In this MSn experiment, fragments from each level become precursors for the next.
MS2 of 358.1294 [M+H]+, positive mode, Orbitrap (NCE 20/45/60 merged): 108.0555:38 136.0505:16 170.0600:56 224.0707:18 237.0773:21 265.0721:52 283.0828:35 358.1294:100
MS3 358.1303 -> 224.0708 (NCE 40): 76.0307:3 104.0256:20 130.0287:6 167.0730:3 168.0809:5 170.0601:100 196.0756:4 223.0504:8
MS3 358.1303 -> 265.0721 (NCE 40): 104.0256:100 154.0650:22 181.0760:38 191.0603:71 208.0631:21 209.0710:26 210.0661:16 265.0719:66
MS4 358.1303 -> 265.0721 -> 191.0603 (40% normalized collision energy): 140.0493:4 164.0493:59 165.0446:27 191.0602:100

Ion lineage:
C20H16N5O2+ -(C6H6N4)-> C14H10NO2+
C20H16N5O2+ -(C6H7N)-> C14H9N4O2+ -(CH2N2O2)-> C13H7N2+
{"formula": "C20H15N5O2", "smiles": "C(=O)(Nc1ccccc1)c1cccc(C(=O)Nc2ccc3nncn3c2)c1"}
